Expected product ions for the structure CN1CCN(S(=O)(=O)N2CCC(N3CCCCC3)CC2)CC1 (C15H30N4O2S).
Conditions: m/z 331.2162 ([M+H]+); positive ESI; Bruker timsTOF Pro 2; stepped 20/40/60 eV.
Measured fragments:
70.0653[52] <C4H8N+>,84.0807[85] <C5H10N+>,97.0761[138] <C5H9N2+>,99.0917[418] <C5H11N2+>,148.0431[53] <C5H10NO2S+>,163.0542[671],165.0508[39],167.1551[72] <C10H19N2+>,177.0696[73],231.1169[860] <C10H19N2O2S+>,233.1141[52],331.2167[999] <C15H31N4O2S+>
